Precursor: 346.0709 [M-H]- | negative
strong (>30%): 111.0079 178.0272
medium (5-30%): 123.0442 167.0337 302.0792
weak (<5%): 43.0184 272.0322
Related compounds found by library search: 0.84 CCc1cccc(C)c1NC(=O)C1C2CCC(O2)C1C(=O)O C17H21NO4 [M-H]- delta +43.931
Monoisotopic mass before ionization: 347.0781
Give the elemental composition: C15H13F4NO4
Annotated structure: O=C(O)C1C2CCC(O2)C1C(=O)Nc1ccc(F)c(C(F)(F)F)c1
Instrument: Orbitrap ID-X
Which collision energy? NCE 30
